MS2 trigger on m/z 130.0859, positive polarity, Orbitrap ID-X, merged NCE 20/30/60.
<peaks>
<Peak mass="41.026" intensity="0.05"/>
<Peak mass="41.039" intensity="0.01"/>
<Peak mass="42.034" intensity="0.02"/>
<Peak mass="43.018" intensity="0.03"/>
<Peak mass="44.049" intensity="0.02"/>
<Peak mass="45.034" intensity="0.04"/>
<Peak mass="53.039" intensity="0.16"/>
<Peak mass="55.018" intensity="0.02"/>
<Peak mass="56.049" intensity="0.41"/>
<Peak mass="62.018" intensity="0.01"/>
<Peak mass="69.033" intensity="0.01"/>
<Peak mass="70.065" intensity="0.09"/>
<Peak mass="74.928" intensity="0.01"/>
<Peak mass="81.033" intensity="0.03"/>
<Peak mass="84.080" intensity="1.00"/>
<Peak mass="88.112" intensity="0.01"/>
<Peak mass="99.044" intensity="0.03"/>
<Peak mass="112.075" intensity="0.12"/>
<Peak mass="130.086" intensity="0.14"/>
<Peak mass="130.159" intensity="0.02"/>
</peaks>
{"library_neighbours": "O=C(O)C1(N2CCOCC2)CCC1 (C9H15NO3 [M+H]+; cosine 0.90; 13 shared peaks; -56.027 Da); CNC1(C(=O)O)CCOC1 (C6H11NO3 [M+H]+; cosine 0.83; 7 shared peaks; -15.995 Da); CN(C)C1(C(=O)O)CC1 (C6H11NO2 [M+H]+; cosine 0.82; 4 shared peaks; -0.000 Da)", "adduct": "[M+H]+", "formula": "C6H11NO2", "fragments": "112.075 C6H10NO+, 84.080 C5H10N+, 70.065 C4H8N+, 56.049 C3H6N+, 53.039 C4H5+", "smiles": "CNC1(C(=O)O)CCC1"}
